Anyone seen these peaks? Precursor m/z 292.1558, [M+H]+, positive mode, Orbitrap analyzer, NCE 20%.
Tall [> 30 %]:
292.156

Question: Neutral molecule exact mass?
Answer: 291.1484
Question: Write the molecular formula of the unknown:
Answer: C17H17N5
